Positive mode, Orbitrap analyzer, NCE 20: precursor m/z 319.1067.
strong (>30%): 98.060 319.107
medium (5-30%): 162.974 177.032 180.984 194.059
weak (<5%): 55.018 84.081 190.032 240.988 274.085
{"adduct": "[M+H]+", "candidate_formulas": "C15H18F3O2P (-0.7 ppm), C14H14F4N2O2 (+0.9 ppm), C19H17ClF2 (+2.3 ppm), C10H21F2N2O3PS (+4.9 ppm); 37 CHNOPSFCl formulas within 5 ppm", "formula": "C14H14F4N2O2", "precursor_ion": "C14H15F4N2O2+", "fragments": "194.059 C8H8F4N+; 177.032 C8H5F4+; 98.060 C5H8NO+", "diagnostic_ions": "84.081 = tetrahydropyridinium (piperidine type)", "smiles": "O=C1CCCC(C(=O)NCc2ccc(F)cc2C(F)(F)F)N1"}
